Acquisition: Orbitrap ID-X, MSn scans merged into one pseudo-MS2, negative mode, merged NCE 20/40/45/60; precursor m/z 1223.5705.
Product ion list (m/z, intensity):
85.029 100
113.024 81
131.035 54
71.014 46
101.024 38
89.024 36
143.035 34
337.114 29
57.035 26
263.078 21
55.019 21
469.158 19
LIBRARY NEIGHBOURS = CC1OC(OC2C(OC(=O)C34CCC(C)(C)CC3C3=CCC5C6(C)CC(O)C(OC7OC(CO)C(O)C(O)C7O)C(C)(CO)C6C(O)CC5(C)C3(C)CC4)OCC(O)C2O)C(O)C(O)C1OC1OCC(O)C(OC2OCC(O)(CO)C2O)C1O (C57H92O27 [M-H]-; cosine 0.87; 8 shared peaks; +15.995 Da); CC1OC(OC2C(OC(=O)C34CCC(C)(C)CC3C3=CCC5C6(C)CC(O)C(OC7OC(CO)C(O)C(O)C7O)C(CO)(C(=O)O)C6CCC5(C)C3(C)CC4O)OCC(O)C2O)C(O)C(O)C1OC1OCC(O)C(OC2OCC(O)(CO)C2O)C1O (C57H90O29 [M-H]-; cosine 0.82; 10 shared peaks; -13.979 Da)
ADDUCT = [M-H]-
FORMULA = C57H92O28
FRAGMENTS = 337.114 C13H21O10-; 143.035 C6H7O4-; 131.035 C5H7O4-; 113.024 C5H5O3-; 101.024 C4H5O3-; 89.024 C3H5O3-; 85.029 C4H5O2-; 71.014 C3H3O2-
CLASS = Lipids and lipid-like molecules > Prenol lipids > Terpene glycosides
NAME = Platycodin D
SMILES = CC1OC(OC2C(OC(=O)C34CCC(C)(C)CC3C3=CCC5C6(C)CC(O)C(OC7OC(CO)C(O)C(O)C7O)C(CO)(CO)C6CCC5(C)C3(C)CC4O)OCC(O)C2O)C(O)C(O)C1OC1OCC(O)C(OC2OCC(O)(CO)C2O)C1O
REPORTED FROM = Platycodon grandiflorus
